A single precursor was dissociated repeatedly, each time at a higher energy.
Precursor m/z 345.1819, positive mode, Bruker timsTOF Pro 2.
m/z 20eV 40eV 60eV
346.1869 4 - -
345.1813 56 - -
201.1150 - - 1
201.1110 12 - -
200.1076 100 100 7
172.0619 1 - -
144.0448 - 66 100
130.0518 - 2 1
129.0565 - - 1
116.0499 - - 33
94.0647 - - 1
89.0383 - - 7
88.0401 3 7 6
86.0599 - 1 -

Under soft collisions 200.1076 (C13H14NO+) leads; under hard collisions 144.0448 (C9H6NO+) leads.
ADDUCT: [M+H]+
FRAGMENTS: 200.1076 C13H14NO+, 144.0448 C9H6NO+, 116.0499 C8H6N+
FORMULA: C19H24N2O4
SMILES: CC(C)Cn1cc(C(=O)N2CCOC(CC(=O)O)C2)c2ccccc21
